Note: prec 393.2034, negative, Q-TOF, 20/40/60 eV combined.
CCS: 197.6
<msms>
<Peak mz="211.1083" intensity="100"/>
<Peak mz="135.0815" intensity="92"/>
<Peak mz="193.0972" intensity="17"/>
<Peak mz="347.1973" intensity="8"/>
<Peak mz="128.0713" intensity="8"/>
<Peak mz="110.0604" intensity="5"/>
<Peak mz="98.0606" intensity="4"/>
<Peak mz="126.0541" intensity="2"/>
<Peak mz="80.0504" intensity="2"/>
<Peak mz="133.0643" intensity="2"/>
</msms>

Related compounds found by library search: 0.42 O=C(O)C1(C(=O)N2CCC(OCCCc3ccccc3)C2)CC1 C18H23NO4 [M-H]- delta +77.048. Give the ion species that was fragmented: [M+HCOO]-. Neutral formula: C19H28N2O4. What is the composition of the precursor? C20H29N2O6-. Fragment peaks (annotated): 347.1973 C19H27N2O4-, 211.1083 C10H15N2O3-, 193.0972 C10H13N2O2-, 135.0815 C9H11O-, 128.0713 C6H10NO2-, 110.0604 C6H8NO-, 98.0606 C5H8NO-. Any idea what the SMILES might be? Cc1cc(C)c(C)c(OCCC(=O)NCC2(C(N)=O)CCOCC2)c1.
